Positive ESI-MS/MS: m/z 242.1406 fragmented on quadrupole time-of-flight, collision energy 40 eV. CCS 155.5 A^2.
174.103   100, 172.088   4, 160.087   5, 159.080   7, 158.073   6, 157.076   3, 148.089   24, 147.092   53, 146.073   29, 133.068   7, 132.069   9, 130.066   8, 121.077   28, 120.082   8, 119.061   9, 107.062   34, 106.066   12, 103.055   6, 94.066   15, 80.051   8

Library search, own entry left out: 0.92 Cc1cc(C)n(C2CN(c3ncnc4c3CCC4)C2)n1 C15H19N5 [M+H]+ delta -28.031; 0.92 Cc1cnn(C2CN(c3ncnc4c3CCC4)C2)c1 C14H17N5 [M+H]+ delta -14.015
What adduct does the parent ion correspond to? [M+H]+
Formula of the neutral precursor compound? C13H15N5
Determine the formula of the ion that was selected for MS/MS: C13H16N5+
Which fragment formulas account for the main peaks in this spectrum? 174.103 C10H12N3+, 147.092 C9H11N2+, 146.073 C8H8N3+, 121.077 C7H9N2+, 107.062 C6H7N2+
Elucidated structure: c1cnn(C2CN(c3ncnc4c3CCC4)C2)c1
